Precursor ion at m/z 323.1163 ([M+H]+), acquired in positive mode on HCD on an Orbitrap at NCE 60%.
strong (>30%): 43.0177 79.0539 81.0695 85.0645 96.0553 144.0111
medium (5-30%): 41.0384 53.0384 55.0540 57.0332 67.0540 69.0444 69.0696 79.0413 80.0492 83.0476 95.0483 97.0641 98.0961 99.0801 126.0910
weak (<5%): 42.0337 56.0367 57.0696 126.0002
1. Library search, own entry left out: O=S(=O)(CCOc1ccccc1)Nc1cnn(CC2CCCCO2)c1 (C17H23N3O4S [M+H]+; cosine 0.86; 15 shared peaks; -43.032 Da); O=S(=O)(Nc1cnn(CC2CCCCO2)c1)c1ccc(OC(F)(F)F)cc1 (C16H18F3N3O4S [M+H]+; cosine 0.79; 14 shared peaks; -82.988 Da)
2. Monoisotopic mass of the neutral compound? 322.1100
3. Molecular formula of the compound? C14H18N4O3S
4. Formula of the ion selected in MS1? C14H19N4O3S+
5. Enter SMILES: O=S(=O)(Nc1cnn(CC2CCCCO2)c1)c1cccnc1
